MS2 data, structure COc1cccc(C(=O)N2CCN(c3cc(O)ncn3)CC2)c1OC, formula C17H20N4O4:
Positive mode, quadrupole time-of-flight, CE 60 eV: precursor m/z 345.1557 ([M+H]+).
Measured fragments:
m/z          Height       annotation
77.0393      27           C6H5+
92.0262      9            C4H2N3+
94.0418      10           C4H4N3+
121.0291     56           C7H5O2+
122.0366     100          C5H4N3O+
149.0236     9            C8H5O3+
150.0308     14
165.0549     27           C9H9O3+
